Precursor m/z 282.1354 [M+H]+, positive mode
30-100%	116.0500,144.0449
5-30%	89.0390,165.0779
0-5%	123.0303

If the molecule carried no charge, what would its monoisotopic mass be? 281.1277
Formulas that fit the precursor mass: C12H24FNOS2 (-0.8 ppm), C15H15N5O (+1.6 ppm), C7H16F5N5O (+2.2 ppm), C14H20ClN3O (-4.9 ppm); 17 CHNOPSFCl formulas within 10 ppm
Based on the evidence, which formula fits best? C15H15N5O
Precursor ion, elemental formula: C15H16N5O+
What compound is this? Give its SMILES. O=C(Nc1nnc2n1CCCC2)c1cc2ccccn2c1
Name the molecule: N-{5H,6H,7H,8H-[1,2,4]triazolo[4,3-a]pyridin-3-yl}indolizine-2-carboxamide
Instrument: Bruker timsTOF Pro 2
Energy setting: 40 eV
Collision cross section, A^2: 166.9
